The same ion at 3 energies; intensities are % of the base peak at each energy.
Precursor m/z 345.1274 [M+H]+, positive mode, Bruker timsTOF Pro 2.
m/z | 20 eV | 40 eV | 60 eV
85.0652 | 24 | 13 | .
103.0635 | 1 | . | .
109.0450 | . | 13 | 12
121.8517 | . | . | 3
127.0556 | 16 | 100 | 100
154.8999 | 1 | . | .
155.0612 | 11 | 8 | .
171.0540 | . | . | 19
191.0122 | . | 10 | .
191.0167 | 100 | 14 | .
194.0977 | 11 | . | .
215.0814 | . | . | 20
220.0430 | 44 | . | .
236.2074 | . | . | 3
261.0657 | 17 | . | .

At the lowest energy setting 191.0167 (C10H7O2S+) is the base peak; at the highest, 127.0556 (C10H7+) is.
Formula	C18H20N2O3S
Name	N-(2-cyanoethyl)-N-(oxan-4-yl)naphthalene-2-sulfonamide
Smiles	O1CCC(N(CCC#N)S(=O)(=O)c2ccc3ccccc3c2)CC1
